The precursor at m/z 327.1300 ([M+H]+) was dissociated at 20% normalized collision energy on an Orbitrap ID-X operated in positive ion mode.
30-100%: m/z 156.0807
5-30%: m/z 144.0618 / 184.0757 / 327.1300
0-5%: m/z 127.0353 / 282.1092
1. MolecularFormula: C19H16F2N2O
2. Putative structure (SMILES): O=C(Cc1cccn1-c1ccccc1)NCc1cc(F)ccc1F
3. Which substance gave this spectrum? N-[(2,5-DIFLUOROPHENYL)METHYL]-2-(1-PHENYL-1H-PYRROL-2-YL)ACETAMIDE
